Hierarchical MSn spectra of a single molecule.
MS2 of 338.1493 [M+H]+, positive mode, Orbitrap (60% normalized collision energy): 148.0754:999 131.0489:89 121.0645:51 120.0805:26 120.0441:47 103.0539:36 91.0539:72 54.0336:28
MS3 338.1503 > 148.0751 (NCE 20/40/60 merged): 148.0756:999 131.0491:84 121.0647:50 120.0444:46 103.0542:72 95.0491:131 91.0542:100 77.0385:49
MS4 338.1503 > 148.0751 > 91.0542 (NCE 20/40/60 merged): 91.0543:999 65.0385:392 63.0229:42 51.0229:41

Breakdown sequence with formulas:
C19H20N3O3+ -(C10H10N2O2)-> C9H10NO+ -(C2H3NO)-> C7H7+
State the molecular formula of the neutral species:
C19H19N3O3
Structure, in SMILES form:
COc1cc(-c2noc(C3NCCOc4ccccc43)n2)ccc1C
